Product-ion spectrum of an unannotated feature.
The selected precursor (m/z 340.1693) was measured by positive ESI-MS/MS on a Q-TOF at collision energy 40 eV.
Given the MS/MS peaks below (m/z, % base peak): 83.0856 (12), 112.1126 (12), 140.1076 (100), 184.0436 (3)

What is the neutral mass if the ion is [M+H]+? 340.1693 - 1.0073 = 339.1620 Da.
Elemental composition C16H25N3O3S (+1.1 ppm, RDBE 6), picked from 40 formulas within 10 ppm.
Top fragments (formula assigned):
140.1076 C8H14NO+, loss of C8H12N2O2S
112.1126 C7H14N+, loss of C9H12N2O3S
83.0856 C6H11+, loss of C10H15N3O3S
Here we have (2S,4S)-N,1,2-trimethyl-N-[(2-sulfamoylphenyl)methyl]piperidine-4-carboxamide, C16H25N3O3S, whose SMILES is CC1CC(C(=O)N(C)Cc2ccccc2S(N)(=O)=O)CCN1C.
